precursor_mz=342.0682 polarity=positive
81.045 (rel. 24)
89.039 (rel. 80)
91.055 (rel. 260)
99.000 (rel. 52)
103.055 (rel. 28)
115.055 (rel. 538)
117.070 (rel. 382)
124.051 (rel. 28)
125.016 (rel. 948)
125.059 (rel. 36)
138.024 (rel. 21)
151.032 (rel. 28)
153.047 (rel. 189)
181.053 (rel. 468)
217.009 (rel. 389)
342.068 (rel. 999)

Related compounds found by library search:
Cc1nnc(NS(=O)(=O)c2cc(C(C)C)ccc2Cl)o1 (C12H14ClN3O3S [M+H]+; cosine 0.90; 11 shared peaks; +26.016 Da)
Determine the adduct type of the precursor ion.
[M+H]+
MolecularFormula:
C14H16ClN3O3S
Can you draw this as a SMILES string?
CCCc1ccc(Cl)c(S(=O)(=O)Nc2nnc(C3CC3)o2)c1
Any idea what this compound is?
2-chloro-N-(5-cyclopropyl-1,3,4-oxadiazol-2-yl)-5-propylbenzene-1-sulfonamide
Instrument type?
Bruker timsTOF Pro 2
CE:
20/40/60 eV combined
CCS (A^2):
178.9
